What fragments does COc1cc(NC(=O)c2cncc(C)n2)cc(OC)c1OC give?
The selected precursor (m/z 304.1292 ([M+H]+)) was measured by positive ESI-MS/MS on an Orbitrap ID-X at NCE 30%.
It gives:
mz = np.array([286.1189,111.0552,183.0890,139.0501,168.0655,304.1288,235.0592])
y = np.array([999,497,209,157,115,107,59])
